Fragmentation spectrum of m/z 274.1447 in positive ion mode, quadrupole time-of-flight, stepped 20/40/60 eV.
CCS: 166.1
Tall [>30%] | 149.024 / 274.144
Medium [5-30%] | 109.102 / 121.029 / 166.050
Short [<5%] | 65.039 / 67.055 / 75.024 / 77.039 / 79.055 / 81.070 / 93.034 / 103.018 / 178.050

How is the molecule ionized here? [M+H]+. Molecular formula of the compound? C16H19NO3. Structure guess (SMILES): O=C(O)c1cccc(C(=O)N2CCCC3CCCC32)c1.
